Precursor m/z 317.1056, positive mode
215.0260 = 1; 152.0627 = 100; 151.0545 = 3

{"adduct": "[M+H]+", "candidate_formulas": "C17H17ClN2O2 (+1.5 ppm), C12H22F2O3S2 (+1.5 ppm), C13H23Cl2FO3 (-7.9 ppm), C15H16ClF3N2 (+9.2 ppm); 61 CHNOPSFCl formulas within 10 ppm", "formula": "C17H17ClN2O2", "fragments": "152.0627 C12H8+", "groups": "amide, benzene ring, aryl chloride", "smiles": "c1cccc(-c2ccc(Cl)c(C(=O)NCCCC(N)=O)c2)c1", "instrument": "Bruker timsTOF Pro 2", "collision_energy": "60 eV", "ccs": "177.3"}
